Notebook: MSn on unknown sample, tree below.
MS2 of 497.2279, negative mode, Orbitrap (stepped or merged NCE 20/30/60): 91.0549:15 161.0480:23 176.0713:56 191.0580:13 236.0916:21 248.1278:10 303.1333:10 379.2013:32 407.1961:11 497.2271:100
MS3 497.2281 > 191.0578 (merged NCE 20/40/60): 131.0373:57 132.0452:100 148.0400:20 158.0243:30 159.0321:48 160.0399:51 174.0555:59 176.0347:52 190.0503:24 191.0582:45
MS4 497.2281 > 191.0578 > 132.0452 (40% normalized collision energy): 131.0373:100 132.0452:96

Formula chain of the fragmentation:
C27H33N2O7- -(C17H24NO4)-> C10H9NO3- -(C2H3O2)-> C8H6NO-
Determine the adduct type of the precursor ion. [M-H]-. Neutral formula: C27H34N2O7. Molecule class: Organic acids and derivatives > Carboxylic acids and derivatives > Amino acids, peptides, and analogues. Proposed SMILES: C(C)OC(=O)C(CCc1ccccc1)NC(C)C(=O)N1Cc2cc(OC)c(OC)cc2CC1C(=O)O. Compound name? Moexipril.
